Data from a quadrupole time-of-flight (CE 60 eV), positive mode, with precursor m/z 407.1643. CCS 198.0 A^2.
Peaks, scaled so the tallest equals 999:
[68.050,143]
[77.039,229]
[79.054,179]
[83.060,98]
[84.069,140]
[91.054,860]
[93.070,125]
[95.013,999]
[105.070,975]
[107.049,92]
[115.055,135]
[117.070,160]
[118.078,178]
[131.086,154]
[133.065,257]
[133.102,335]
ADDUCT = [M+H]+
FRAGMENTS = 133.102 C10H13+; 95.013 C5H3O2+; 91.054 C7H7+
FORMULA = C20H26N2O5S
GROUPS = amide; methoxy; sulfonamide; benzene ring; piperazine; furan
SMILES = c1(C(C)(C)C)cc(S(=O)(=O)N2CCN(C(=O)c3ccco3)CC2)ccc1OC
